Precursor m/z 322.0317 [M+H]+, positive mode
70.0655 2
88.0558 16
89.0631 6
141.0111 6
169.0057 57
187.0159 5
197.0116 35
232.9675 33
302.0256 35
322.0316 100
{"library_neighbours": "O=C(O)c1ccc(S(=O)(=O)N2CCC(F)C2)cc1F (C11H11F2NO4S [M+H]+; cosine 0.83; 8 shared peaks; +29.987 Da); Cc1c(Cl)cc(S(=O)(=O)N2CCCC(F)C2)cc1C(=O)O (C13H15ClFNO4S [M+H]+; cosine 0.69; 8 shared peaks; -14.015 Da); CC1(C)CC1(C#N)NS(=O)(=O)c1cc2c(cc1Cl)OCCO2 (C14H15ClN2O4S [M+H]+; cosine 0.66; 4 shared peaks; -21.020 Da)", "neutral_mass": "321.0238", "candidate_formulas": "C13H11N3O3S2 (+0.7 ppm), C12H13ClFNO4S (+2.0 ppm), C9H17ClFNO4S2 (-8.5 ppm), C13H3F4N5O (-9.2 ppm), C9H9ClFN5O5 (-10.0 ppm); 84 CHNOPSFCl formulas within 10 ppm", "formula": "C12H13ClFNO4S", "groups": "carboxylic acid; sulfonamide; benzene ring; pyrrolidine; aryl chloride", "smiles": "Cc1c(Cl)cc(C(=O)O)cc1S(=O)(=O)N1CCC(F)C1", "instrument": "Bruker timsTOF Pro 2", "collision_energy": "20 eV", "ccs": "166.9"}
